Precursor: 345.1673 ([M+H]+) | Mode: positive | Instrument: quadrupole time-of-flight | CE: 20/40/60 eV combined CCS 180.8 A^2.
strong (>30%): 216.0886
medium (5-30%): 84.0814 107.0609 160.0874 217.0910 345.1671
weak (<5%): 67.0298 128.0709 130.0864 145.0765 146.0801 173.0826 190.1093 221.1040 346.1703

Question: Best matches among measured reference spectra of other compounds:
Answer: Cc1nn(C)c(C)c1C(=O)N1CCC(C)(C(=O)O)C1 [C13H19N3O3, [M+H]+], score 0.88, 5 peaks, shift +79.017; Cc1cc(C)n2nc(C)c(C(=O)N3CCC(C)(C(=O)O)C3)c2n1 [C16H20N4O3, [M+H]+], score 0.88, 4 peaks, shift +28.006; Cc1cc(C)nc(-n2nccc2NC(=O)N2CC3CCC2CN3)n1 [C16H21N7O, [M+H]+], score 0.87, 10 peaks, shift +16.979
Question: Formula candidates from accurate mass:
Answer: C16H20N6O3 (+1.0 ppm), C11H23F3N6OS (-1.7 ppm), C11H29ClN6S2 (+4.8 ppm); 58 CHNOPSFCl formulas within 10 ppm
Question: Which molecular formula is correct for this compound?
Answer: C16H20N6O3
Question: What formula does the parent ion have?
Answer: C16H21N6O3+
Question: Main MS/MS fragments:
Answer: 216.0886 C10H10N5O+; 190.1093 C9H12N5+; 130.0864 C6H12NO2+; 107.0609 C6H7N2+; 84.0814 C5H10N+
Question: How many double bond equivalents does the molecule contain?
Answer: 10
Question: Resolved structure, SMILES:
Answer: Cc1cc(C)nc(-n2nccc2NC(=O)N2CCC(C)(C(=O)O)C2)n1
